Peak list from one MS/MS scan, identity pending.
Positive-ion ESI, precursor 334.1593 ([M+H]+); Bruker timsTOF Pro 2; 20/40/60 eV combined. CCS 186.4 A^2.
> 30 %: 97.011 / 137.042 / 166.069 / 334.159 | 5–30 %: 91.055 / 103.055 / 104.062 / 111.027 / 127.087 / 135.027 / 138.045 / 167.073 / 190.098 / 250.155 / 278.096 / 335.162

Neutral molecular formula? C17H23N3O2S. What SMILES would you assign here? CC(C)(C)c1cc(NC(=O)CN2CCCC2c2cccs2)on1. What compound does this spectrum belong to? N-(3-tert-butyl-1,2-oxazol-5-yl)-2-[2-(thiophen-2-yl)pyrrolidin-1-yl]acetamide.
